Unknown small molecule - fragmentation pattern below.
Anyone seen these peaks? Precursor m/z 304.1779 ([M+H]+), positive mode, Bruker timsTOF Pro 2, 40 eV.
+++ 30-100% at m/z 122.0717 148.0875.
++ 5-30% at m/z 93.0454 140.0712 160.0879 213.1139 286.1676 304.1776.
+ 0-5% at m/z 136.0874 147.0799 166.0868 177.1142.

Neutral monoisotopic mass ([M+H]+): 304.1779 - 1.0073 = 303.1706 Da
The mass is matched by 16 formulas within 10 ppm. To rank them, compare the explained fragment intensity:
C15H21N5O2 +3.6 ppm, 100%
C12H22FN5O3 -0.1 ppm, 96%
C10H19F2N9 -8.3 ppm, 83%
C20H21N3 -9.6 ppm, 83%
Best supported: C15H21N5O2, mass error +3.6 ppm, RDBE 8.
Annotated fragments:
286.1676 C15H20N5O+, loss of water (H2O)
213.1139 C12H13N4+, loss of C3H9NO2
160.0879 C9H10N3+, loss of C6H12N2O2
148.0875 C8H10N3+, loss of C7H12N2O2
140.0712 C7H10NO2+, loss of C8H12N4
122.0717 C6H8N3+, loss of C9H14N2O2
93.0454 C5H5N2+, loss of C10H17N3O2
Substructure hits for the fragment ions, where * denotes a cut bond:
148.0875 *C1CN(c2ncc(C)cn2)C1
140.0712 *CC(CC(*)=O)C(=O)N(C)C
93.0454 *c1ncc(C)cn1
So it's Cc1cnc(N2CC(N3CC(C(=O)N(C)C)CC3=O)C2)nc1, which fits C15H21N5O2.
